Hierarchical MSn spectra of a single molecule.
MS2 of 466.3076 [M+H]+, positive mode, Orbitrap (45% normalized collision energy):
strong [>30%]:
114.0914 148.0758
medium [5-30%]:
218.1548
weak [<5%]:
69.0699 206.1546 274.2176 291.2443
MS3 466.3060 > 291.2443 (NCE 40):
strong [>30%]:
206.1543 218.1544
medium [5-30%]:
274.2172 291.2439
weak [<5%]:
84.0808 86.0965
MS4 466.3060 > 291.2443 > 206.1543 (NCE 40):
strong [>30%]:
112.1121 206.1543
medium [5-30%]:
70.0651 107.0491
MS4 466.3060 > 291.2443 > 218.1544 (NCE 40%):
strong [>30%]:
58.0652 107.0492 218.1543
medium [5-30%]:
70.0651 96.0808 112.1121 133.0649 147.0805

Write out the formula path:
C28H40N3O3+ -(C10H9NO2)-> C18H31N2O+ -(C5H11N)-> C13H20NO+
C28H40N3O3+ -(C10H9NO2)-> C18H31N2O+ -(C4H11N)-> C14H20NO+
1. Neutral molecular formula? C28H39N3O3
2. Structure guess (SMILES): CC(C)C(CN1CCC(C)(c2cccc(O)c2)C(C)C1)NC(=O)C1Cc2ccc(O)cc2CN1
3. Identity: JDTic
